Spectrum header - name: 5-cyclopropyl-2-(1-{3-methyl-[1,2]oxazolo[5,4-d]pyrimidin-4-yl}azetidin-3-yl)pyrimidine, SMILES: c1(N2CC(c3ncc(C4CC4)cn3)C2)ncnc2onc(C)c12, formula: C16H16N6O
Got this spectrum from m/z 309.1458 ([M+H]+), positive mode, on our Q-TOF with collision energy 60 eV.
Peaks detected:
65.039[0.133]
67.054[0.334]
69.045[0.122]
77.039[0.212]
79.029[0.375] C4H3N2+
81.045[0.336] C4H5N2+
82.029[0.281]
92.050[0.147]
93.045[0.212] C5H5N2+
93.057[0.126]
94.066[0.185]
107.025[1.000]
109.040[0.350]
117.058[0.141] C8H7N+
118.053[0.195] C7H6N2+
131.060[0.139] C8H7N2+
147.092[0.498] C9H11N2+
157.077[0.172] C10H9N2+
159.091[0.145] C10H11N2+
163.061[0.315] C7H7N4O+
CCS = 179.0
